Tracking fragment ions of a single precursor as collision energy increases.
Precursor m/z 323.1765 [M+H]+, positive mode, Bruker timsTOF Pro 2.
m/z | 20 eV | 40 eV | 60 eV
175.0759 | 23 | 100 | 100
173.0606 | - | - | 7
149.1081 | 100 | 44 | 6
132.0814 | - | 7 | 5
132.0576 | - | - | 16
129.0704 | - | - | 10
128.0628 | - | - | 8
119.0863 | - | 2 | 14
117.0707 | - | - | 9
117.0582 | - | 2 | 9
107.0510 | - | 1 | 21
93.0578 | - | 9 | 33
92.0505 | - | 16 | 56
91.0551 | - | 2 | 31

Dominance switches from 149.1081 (C9H13N2+) to 175.0759 (C11H11O2+) across the collision energy range.
- Candidate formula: C20H22N2O2
- Give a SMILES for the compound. O=C(c1ccc2c(c1O)CCCC2)N(Cc1ccccn1)C1CC1
